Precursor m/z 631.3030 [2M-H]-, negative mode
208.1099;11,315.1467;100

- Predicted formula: C16H20N4O3
- Can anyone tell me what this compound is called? rac-(5R,7S)-N-[(6-hydroxypyridin-3-yl)methyl]-2,5,7-trimethyl-2H,4H,5H,7H-pyrano[3,4-c]pyrazole-3-carboxamide
- Assigned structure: CC1OC(C)Cc2c1nn(C)c2C(=O)NCc1ccc(O)nc1
- Instrument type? Bruker timsTOF Pro 2
- Which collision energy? 20 eV
- CCS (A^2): 253.5
